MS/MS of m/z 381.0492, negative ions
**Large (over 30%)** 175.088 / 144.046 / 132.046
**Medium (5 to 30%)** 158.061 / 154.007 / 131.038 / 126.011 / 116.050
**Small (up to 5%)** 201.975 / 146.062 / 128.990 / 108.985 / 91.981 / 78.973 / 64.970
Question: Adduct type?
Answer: [M-H]-
Question: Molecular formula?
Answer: C17H16ClFN2O3S
Question: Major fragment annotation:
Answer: 175.088 C10H11N2O-; 158.061 C10H8NO-; 144.046 C9H6NO-; 132.046 C8H6NO-; 116.050 C8H6N-
Question: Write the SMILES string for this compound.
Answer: O=C1Cc2ccccc2N1CCNS(=O)(=O)Cc1cc(Cl)ccc1F
Question: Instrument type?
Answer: Bruker timsTOF Pro 2
Question: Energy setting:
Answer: 60 eV
Question: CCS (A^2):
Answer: 175.4
